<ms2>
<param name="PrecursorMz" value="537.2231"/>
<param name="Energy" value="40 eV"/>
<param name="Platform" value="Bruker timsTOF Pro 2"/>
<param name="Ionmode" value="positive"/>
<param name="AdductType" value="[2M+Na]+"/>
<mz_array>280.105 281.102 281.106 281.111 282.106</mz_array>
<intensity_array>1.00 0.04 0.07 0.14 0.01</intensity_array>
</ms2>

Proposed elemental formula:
C14H15N3O2
